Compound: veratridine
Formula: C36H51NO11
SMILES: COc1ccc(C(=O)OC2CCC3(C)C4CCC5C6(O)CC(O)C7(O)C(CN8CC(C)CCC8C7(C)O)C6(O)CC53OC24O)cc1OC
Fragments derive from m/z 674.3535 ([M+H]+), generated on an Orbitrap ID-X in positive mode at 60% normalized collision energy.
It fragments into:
98.0963:10[C6H12N+] 110.0963:7[C7H12N+] 124.1119:4[C8H14N+] 126.1276:6[C8H16N+] 138.1277:24[C9H16N+] 150.1277:5[C10H16N+] 154.1228:7[C9H16NO+] 162.1278:25[C11H16N+] 163.1356:4[C11H17N+] 164.1436:14[C11H18N+] 165.0548:100[C9H9O3+] 174.1279:5[C12H16N+] 178.1230:4[C11H16NO+] 188.1438:16[C13H18N+] 190.1233:6[C12H16NO+] 192.1385:5[C12H18NO+] 208.1701:16[C13H22NO+] 420.2566:4 438.2665:7[C27H36NO4+] 456.2768:12[C27H38NO5+]
